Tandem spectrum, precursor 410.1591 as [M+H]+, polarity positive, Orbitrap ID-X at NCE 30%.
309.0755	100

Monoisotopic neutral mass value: 409.1525
From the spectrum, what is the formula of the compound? C23H23NO6
DBE: 13
Annotated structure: N(CC1CCCO1)C(=O)c1ccc(Oc2c(C)oc3cc(OC)ccc3c2=O)cc1
